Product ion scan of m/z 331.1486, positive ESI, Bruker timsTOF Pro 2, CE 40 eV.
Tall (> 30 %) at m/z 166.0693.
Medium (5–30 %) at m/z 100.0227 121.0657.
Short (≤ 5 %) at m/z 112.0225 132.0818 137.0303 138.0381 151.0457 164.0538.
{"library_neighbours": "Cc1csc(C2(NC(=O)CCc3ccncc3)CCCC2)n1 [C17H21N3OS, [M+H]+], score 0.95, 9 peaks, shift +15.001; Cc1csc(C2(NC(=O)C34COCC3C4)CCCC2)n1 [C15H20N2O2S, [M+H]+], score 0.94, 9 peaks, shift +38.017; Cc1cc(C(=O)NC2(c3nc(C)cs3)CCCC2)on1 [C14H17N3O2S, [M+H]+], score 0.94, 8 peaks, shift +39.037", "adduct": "[M+H]+", "candidate_formulas": "C15H20F6O (-1.5 ppm), C18H22N2O2S (+3.4 ppm), C19H23O3P (+8.6 ppm); 57 CHNOPSFCl formulas within 10 ppm", "formula": "C18H22N2O2S", "precursor_ion": "C18H23N2O2S+", "fragments": "166.0693 C9H12NS+, 138.0381 C7H8NS+, 121.0657 C8H9O+, 100.0227 C4H6NS+", "smiles": "O=C(Cc1ccc(OC)cc1)NC1(c2nc(C)cs2)CCCC1"}
